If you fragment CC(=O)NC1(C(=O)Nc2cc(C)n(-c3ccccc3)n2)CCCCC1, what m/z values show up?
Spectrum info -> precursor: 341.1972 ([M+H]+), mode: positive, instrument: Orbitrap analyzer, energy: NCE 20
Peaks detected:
Major (above 30% of base peak) at m/z 174.103 [C10H12N3+], 323.187 [C19H23N4O+].
Moderate (5-30%) at m/z 140.107 [C8H14NO+], 168.102 [C9H14NO2+], 341.197 [C19H25N4O2+].
Minor (below 5%) at m/z 98.096 [C6H12N+].
